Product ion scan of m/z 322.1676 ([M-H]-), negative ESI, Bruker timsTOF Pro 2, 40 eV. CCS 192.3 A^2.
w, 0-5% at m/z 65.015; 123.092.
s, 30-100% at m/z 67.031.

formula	C18H21N5O
fragments	123.092 C7H11N2-; 67.031 C3H3N2-
smiles	CC(C)Cn1cc(C(=O)Nc2ccc(Cn3cccn3)cc2)cn1
name	1-(2-methylpropyl)-N-{4-[(1H-pyrazol-1-yl)methyl]phenyl}-1H-pyrazole-4-carboxamide
